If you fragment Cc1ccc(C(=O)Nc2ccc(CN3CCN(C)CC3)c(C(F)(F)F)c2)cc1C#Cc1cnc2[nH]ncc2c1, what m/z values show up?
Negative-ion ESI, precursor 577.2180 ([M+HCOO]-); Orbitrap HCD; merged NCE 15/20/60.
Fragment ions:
{"msms": [[160.0196, 11], [180.0258, 14], [199.0240, 3], [200.0320, 23], [220.0504, 3], [231.0792, 100], [232.0872, 7, "C15H10N3-"], [234.0662, 9], [263.0690, 22, "C15H10F3O-"], [431.1118, 11], [432.1196, 29], [531.2102, 91, "C29H26F3N6O-"]]}
